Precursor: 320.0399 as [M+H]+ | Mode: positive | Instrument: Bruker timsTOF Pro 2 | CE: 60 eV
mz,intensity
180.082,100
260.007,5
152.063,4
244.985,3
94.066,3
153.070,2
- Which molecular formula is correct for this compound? C14H14BrN3O
- Precursor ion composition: C14H15BrN3O+
- Write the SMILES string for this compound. NC(=O)NC(Cc1ccccn1)c1ccc(Br)cc1
